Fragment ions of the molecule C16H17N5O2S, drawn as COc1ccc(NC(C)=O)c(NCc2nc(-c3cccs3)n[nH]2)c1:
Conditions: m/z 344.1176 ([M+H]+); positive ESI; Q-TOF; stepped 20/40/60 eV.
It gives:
Product m/z, rel_int
95.0610, 56
109.0113, 68
110.0066, 240
122.0608, 89
123.0561, 235
124.0766, 183
138.0796, 279
139.0869, 191
148.0641, 110
151.0875, 319
152.0283, 159
163.0874, 350
164.0284, 177
175.0873, 148
181.0978, 150
193.0979, 122
302.1074, 95
326.1076, 1000
344.1183, 179
CCS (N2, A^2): 176.7
